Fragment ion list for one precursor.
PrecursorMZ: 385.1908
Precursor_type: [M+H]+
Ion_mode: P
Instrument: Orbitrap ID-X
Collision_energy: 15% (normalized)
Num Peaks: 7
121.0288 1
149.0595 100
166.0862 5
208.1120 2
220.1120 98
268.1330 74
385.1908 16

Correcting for [M+H]+, the parent compound comes out at 385.1908 - 1.0073 = 384.1835 Da.
We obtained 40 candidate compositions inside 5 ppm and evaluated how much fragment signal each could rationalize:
C15H22F2N8O2 +0.4 ppm, 99%
C25H24N2O2 -0.7 ppm, 100%
C16H26FN6O2P -1.0 ppm, 100%
C22H25FN2O3 -3.6 ppm, 100%
Equal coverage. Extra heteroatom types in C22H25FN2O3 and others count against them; C25H24N2O2 stands (-0.7 ppm, RDBE 15).
Formulas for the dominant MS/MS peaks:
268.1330 C17H18NO2+, loss of C8H7N
220.1120 C16H14N+, loss of C9H11NO2
166.0862 C9H12NO2+, loss of C16H13N
149.0595 C9H9O2+, loss of C16H16N2
Match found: C25H24N2O2 / c1cccc2[nH]cc(C(CNC(=O)c3ccc(OCC)cc3)c3ccccc3)c12
